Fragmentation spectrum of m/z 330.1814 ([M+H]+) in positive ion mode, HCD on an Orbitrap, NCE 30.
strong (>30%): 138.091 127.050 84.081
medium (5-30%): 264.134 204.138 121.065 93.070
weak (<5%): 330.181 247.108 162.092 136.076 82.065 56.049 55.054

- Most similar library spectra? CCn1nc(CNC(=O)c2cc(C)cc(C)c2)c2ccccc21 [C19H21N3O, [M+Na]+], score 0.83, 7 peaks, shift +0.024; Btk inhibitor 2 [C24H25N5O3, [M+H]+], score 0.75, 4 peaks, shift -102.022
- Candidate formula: C18H23N3O3
- Identify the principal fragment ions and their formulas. 204.138 C13H18NO+; 138.091 C8H12NO+; 127.050 C5H7N2O2+; 121.065 C8H9O+; 84.081 C5H10N+
- Fingerprint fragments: 84.081 = tetrahydropyridinium (piperidine type)
- Annotation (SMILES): COc1cnc(OC2CCN(C(=O)C3CC4C=CC3C4)CC2)nc1
- Compound: 2-[(1-{bicyclo[2.2.1]hept-5-ene-2-carbonyl}piperidin-4-yl)oxy]-5-methoxypyrimidine
